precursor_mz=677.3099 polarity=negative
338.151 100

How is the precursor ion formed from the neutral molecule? [2M-H]-. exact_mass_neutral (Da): 339.1583. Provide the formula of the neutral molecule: C19H21N3O3. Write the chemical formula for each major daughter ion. 338.151 C19H20N3O3-. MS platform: Bruker timsTOF Pro 2. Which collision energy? 20 eV. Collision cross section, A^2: 252.3.
